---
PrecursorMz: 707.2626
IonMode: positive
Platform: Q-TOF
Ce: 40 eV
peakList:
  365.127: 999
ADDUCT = [2M+Na]+
FORMULA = C22H18N2O2
FRAGMENTS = 365.127 C22H18N2NaO2+
